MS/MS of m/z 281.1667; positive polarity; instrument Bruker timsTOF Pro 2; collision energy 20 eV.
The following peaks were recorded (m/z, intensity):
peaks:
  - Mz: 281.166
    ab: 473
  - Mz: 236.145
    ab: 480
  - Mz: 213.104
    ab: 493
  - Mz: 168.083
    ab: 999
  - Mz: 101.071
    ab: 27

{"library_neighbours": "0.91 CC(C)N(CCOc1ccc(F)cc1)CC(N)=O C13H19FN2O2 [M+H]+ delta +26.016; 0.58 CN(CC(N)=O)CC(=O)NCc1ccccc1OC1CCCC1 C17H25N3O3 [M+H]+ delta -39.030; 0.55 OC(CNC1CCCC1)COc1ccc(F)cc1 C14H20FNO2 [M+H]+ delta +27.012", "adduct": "[M+H]+", "formula": "C15H21FN2O2", "smiles": "NC(=O)CN(CCOc1ccccc1F)C1CCCC1"}
